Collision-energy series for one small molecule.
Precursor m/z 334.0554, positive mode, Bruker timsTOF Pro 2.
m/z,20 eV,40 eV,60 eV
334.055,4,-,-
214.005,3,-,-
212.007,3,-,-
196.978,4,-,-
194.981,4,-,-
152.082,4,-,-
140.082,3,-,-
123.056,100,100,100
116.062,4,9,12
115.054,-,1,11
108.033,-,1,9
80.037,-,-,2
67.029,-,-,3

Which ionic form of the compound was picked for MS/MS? [M+H]+. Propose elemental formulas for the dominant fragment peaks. 123.056 C6H7N2O+; 116.062 C9H8+; 115.054 C9H7+. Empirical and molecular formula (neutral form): C15H16BrN3O. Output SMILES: CCc1cc(C(=O)NC2CC2c2cccc(Br)c2)[nH]n1.
